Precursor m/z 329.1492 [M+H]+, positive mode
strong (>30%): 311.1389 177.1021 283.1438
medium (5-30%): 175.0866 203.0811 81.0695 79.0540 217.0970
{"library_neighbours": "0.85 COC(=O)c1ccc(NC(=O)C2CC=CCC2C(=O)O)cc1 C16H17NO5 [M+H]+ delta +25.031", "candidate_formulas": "C18H20N2O4 (-1.2 ppm), C18H26ClFS (-2.6 ppm), C19H21FN2S (+3.0 ppm), C8H22Cl2N10 (+4.0 ppm), C12H26Cl2N4O2 (-4.1 ppm); 26 CHNOPSFCl formulas within 5 ppm", "formula": "C18H20N2O4", "fragments": "311.1389 C18H19N2O3+, 283.1438 C17H19N2O2+, 203.0811 C11H11N2O2+, 177.1021 C10H13N2O+, 175.0866 C10H11N2O+", "groups": "carboxylic acid; amide; lactam; benzene ring", "name": "6-{[4-(2-oxo-1-pyrrolidinyl)anilino]carbonyl}-3-cyclohexene-1-carboxylic acid", "smiles": "O=C(O)C1CC=CCC1C(=O)Nc1ccc(N2CCCC2=O)cc1", "instrument": "Orbitrap ID-X", "collision_energy": "NCE 30%"}
